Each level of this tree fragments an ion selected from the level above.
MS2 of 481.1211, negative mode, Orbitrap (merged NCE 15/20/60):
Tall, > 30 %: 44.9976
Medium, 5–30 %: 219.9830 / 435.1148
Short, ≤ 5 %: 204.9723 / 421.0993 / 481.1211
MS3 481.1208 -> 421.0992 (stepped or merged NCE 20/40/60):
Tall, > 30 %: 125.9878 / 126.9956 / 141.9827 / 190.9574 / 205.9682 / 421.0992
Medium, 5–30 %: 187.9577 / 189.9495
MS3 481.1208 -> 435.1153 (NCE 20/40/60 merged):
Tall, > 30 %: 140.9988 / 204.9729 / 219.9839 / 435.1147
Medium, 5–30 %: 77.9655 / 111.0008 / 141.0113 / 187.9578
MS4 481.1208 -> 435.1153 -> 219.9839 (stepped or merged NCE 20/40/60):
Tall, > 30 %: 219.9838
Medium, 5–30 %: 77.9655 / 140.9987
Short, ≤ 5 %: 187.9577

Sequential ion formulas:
C22H26ClN2O6S- -(C2H4O2)-> C20H22ClN2O4S-
C22H26ClN2O6S- -(CH2O2)-> C21H24ClN2O4S- -(C14H17NO)-> C7H7ClNO3S-
Adduct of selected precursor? [M+HCOO]-. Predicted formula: C21H25ClN2O4S. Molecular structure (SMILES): COc1ccc(Cl)cc1S(=O)(=O)N1CCC(C(=O)NCCc2ccccc2)CC1.
